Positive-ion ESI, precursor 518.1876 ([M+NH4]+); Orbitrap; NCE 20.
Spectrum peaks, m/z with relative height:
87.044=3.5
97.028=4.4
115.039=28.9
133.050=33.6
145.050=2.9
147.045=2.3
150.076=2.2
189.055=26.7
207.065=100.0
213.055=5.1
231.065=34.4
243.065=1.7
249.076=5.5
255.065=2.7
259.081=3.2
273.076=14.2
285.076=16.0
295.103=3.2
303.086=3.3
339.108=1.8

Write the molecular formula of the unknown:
C22H28O13
Which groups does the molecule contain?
carboxylic acid; alcohol; glycoside; benzene ring; furan
Which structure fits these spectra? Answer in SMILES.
O=C(O)CCc1cc2ccoc2cc1OC1OC(COC2OCC(O)(CO)C2O)C(O)C(O)C1O
